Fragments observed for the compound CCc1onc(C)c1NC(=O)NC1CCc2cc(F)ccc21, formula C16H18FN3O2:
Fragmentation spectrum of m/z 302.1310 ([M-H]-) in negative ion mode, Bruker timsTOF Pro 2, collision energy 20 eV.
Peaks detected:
302.132=0.075 [C16H17FN3O2-] 273.093=0.259 [C14H12FN3O2-] 261.105=1.000 [C14H14FN2O2-] 233.110=0.023 232.065=0.240 [C12H9FN2O2-] 148.056=0.158 [C9H7FN-] 133.045=0.045 [C9H6F-] 127.050=0.082 [C5H7N2O2-] 126.043=0.135 [C5H6N2O2-] 125.071=0.096 [C6H9N2O-] 84.046=0.182 [C4H6NO-]
CCS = 184.7
